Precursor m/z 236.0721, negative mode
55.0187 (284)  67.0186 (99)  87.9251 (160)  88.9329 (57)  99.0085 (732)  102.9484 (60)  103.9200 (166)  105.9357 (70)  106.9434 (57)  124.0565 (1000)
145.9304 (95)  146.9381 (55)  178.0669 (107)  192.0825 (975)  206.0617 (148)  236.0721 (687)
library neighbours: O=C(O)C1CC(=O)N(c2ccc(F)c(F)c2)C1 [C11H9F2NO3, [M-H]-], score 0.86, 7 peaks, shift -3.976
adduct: [M-H]-
formula: C12H12FNO3
fragments: 206.0617 C11H9FNO2-; 192.0825 C11H11FNO-; 178.0669 C10H9FNO-; 124.0565 C7H7FN-; 99.0085 C4H3O3-; 67.0186 C4H3O-; 55.0187 C3H3O-
neutral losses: CH2O (formaldehyde) to 206.0617; CO2 (carbon dioxide) to 192.0825
smiles: Cc1cc(N2CC(C(=O)O)CC2=O)ccc1F
name: 1-(4-fluoro-3-methylphenyl)-5-oxopyrrolidine-3-carboxylic acid
instrument: Orbitrap ID-X, MSn scans merged into one pseudo-MS2
collision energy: stepped or merged NCE 20/30/40/60
